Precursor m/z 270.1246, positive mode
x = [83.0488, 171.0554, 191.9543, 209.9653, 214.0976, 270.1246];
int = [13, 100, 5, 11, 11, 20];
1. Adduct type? [M+H-H2O]+
2. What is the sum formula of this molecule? C15H17N3O3
3. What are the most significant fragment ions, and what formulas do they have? 214.0976 C12H12N3O+; 171.0554 C10H7N2O+; 83.0488 C5H7O+
4. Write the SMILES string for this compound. CC(NC(=O)c1ccc(-n2cccn2)cc1)C(C)C(=O)O
5. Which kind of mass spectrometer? Orbitrap ID-X
6. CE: 15% (normalized)
